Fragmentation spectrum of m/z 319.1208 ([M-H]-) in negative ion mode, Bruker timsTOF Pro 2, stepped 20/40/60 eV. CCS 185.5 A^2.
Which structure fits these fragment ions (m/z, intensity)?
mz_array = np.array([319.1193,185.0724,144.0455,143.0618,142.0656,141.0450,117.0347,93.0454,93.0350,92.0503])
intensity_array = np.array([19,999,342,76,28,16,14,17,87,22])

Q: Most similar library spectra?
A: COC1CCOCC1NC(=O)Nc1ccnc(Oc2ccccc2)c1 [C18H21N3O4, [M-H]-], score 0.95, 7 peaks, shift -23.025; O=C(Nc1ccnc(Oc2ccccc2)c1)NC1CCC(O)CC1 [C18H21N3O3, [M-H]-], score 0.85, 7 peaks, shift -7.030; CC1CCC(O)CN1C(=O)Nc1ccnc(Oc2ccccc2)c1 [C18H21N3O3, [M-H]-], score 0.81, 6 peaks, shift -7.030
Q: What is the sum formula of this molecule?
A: C18H16N4O2
Q: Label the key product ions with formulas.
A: 185.0724 C11H9N2O-; 93.0350 C6H5O-
Q: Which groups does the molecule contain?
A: urea; benzene ring; pyridine
Q: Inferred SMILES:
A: O=C(NCc1ccncc1)Nc1ccnc(Oc2ccccc2)c1
